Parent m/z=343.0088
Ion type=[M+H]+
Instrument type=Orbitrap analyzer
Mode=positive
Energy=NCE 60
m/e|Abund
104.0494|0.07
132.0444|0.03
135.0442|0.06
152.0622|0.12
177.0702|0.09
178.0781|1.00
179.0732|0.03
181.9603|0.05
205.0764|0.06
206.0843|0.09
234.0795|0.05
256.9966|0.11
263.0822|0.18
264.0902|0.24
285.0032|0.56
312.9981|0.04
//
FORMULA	C16H11BrN2O2
SMILES	Brc1cccc(-c2cc(-c3ccc4c(c3)OCO4)[nH]n2)c1
